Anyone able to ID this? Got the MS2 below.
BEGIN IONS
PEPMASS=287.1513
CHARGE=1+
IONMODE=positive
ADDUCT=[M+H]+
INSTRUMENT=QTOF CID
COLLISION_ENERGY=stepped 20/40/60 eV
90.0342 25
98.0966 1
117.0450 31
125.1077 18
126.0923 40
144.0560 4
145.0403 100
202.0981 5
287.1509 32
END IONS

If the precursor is [M+H]+, then M = 287.1513 - 1.0073 = 286.1440 Da.
10 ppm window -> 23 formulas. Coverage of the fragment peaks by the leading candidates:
C8H18N10S +1.3 ppm, 34%
C7H20ClFN8O +2.7 ppm, 48%
C15H18N4O2 +3.7 ppm, 82%
C10H19ClN8 +6.7 ppm, 67%
C8H15FN10O +9.1 ppm, 36%
In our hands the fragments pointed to C15H18N4O2: +3.7 ppm, RDBE 9.
Identify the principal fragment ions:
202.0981 C11H12N3O+, loss of C4H7NO
145.0403 C8H5N2O+, loss of C7H14N2O
144.0560 C8H6N3+, loss of C7H13NO2
126.0923 C7H12NO+, loss of C8H7N3O
125.1077 C7H13N2+, loss of C8H6N2O2
117.0450 C7H5N2+, loss of C8H14N2O2
90.0342 C6H4N+, loss of C9H15N3O2
Here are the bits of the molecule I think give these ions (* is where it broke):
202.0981 *CC(C)NC(=O)c1cccc2cn[nH]c12
145.0403 *C(=O)c1cccc2cn[nH]c12
126.0923 *C(C)CN1CCCC1=O
117.0450 *c1cccc2cn[nH]c12
Confirmed: CC(CN1CCCC1=O)NC(=O)c1cccc2cn[nH]c12 (C15H18N4O2).
